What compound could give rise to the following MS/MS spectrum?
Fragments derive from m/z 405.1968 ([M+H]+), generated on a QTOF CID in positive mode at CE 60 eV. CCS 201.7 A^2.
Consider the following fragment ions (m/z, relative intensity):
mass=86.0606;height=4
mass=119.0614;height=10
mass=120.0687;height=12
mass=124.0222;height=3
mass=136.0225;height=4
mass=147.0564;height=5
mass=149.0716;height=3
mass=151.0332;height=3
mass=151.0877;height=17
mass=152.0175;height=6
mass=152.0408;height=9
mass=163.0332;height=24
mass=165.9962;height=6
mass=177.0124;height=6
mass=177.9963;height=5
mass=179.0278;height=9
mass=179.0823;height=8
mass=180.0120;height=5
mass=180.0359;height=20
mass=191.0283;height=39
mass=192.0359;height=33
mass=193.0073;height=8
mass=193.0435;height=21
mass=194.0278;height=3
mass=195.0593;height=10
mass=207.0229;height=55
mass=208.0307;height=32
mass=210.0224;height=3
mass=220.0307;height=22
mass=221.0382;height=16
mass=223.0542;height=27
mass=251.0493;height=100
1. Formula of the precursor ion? C20H29N4O3S+
2. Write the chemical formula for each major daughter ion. 221.0382 C10H9N2O2S+, 193.0435 C9H9N2OS+, 192.0359 C9H8N2OS+, 191.0283 C9H7N2OS+, 180.0359 C8H8N2OS+, 163.0332 C8H7N2S+, 151.0877 C8H11N2O+, 120.0687 C7H8N2+
3. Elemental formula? C20H28N4O3S
4. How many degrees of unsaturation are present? 9
5. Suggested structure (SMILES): COCc1nc(OC)c2c(C)c(C(=O)N3CCC4(CCCN4C)CC3)sc2n1
6. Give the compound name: 8-[4-methoxy-2-(methoxymethyl)-5-methylthieno[2,3-d]pyrimidine-6-carbonyl]-1-methyl-1,8-diazaspiro[4.5]decane
